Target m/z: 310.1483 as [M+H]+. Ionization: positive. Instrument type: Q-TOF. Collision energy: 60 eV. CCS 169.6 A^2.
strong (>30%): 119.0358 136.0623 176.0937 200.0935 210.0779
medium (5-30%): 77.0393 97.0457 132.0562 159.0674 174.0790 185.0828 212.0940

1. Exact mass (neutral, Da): 309.1401
2. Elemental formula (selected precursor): C14H18F2N5O+
3. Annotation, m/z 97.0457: C3H7F2O+
4. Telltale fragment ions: 136.0623 = protonated adenine
5. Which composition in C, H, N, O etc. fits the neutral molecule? C14H17F2N5O
6. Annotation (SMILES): OC1C(Nc2ncnc3c2ncn3C2CC2)CCCC1(F)F
7. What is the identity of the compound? rac-(1R,6S)-6-[(9-cyclopropyl-9H-purin-6-yl)amino]-2,2-difluorocyclohexan-1-ol
